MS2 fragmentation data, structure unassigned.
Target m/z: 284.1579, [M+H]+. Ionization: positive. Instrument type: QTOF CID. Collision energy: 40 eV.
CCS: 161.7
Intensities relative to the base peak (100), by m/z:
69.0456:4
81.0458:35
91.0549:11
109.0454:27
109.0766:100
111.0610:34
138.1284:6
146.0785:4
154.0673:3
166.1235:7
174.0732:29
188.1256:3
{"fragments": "188.1256 C10H16F2N+, 174.0732 C8H10F2NO+, 166.1235 C10H16NO+, 154.0673 C8H9FNO+, 146.0785 C7H10F2N+, 138.1284 C9H16N+, 69.0456 C3H5N2+", "formula": "C14H19F2N3O", "groups": "amide, piperidine, pyrazole", "smiles": "CCC(C(=O)N1CCC2(CC1)CC2(F)F)n1cccn1"}
